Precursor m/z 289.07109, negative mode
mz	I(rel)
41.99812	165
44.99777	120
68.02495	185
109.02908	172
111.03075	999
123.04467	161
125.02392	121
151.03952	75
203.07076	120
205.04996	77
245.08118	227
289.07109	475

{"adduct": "[M-H]-", "formula": "C15H14O6", "rdbe": "9", "np_class": "Shikimates and Phenylpropanoids; Flavonoids", "smiles": "Oc1cc(O)c2c(c1)OC(c1ccc(O)c(O)c1)C(O)C2", "name": "(+)-catechin", "instrument": "Orbitrap ID-X", "collision_energy": "NCE 20/30/60 merged"}
